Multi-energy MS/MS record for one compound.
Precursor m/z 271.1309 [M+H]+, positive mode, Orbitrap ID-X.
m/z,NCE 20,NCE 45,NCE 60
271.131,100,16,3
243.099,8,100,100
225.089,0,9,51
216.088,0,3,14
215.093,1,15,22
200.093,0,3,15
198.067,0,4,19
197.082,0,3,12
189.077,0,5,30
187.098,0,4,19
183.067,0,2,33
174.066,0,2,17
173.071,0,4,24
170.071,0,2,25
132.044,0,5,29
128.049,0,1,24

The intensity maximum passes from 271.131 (C13H15N6O+) at low energy to 243.099 (C11H11N6O+) at high energy.
1. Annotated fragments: 243.099 C11H11N6O+, 225.089 C11H9N6+, 200.093 C10H10N5+, 189.077 C9H9N4O+, 187.098 C10H11N4+, 183.067 C10H7N4+, 174.066 C9H8N3O+, 173.071 C10H9N2O+
2. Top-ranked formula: C13H14N6O
3. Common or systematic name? voxtalisib
4. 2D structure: CCn1c(=O)c(-c2ccn[nH]2)cc2c(C)nc(N)nc21
